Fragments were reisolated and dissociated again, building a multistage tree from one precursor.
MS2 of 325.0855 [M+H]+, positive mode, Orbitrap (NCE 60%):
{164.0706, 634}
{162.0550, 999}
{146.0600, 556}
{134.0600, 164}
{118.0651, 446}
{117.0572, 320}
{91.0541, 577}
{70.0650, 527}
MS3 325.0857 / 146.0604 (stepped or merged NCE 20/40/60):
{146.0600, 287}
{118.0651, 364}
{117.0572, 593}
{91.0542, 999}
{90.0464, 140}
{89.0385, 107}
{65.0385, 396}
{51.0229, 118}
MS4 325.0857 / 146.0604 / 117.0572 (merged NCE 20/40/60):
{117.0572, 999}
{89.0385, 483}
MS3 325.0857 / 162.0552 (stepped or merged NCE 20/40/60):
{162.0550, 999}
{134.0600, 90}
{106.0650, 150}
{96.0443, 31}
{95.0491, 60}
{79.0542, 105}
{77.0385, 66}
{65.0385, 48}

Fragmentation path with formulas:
C14H17N2O5S+, minus C5H9NO4S gives C9H8NO+, minus CHO gives C8H7N+
- Give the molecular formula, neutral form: C14H16N2O5S
- Suggested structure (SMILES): CN1C(=O)Cc2cc(S(=O)(=O)N3CCCC3C(=O)O)ccc21
